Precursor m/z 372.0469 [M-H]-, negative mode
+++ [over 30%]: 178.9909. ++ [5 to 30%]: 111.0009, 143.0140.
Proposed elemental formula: C19H16ClNO3S. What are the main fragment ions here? 178.9909 C9H4ClO2-; 143.0140 C9H3O2-. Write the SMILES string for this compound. CSCc1cccc(NC(=O)c2cc(=O)c3cc(Cl)ccc3o2)c1C. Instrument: Bruker timsTOF Pro 2. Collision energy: 40 eV. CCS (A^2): 192.4.
